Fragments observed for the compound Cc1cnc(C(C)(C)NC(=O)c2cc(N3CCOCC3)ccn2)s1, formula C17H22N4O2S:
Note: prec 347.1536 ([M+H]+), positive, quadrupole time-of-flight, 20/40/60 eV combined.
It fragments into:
[140.0533 / 100, 208.1085 / 31, 163.0871 / 15, 73.0109 / 10, 347.1541 / 8, 142.0497 / 5, 100.0219 / 4]
